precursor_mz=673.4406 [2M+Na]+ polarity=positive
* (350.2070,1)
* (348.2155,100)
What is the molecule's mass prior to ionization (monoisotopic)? 325.2253
Q: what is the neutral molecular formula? C18H31NO4
Which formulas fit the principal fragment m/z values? 348.2155 C18H31NNaO4+
Sum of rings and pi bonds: 4
Which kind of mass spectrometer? Bruker timsTOF Pro 2
Collision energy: 60 eV
Collision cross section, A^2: 267.5
